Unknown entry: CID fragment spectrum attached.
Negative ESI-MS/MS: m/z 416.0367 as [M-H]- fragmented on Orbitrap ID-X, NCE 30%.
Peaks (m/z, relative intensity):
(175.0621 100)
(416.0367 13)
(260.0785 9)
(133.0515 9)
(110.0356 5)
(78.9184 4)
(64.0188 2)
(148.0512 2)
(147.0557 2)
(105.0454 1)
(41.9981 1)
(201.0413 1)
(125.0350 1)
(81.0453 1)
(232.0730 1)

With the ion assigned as [M-H]-, the free molecule has mass 416.0367 + 1.0073 = 417.0440.
Allowing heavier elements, C17H16BrN5O3 fits at +0.8 ppm (RDBE 12).
Consistent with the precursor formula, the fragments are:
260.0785 C11H10N5O3-, loss of C6H5Br
175.0621 C8H7N4O-, loss of C9H8BrNO2
133.0515 C6H5N4-, loss of C11H10BrNO3
78.9184 Br-, loss of C17H15N5O3; bromide
Fragment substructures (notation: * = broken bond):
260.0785 *C(O)CNC(=O)c1cnn(-c2ccc(=O)[nH]n2)c1C
175.0621 *c1cnn(-c2ccc(=O)[nH]n2)c1C
It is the C17H16BrN5O3 compound drawn as c1nn(-c2ccc(=O)[nH]n2)c(C)c1C(=O)NCC(O)c1cccc(Br)c1.
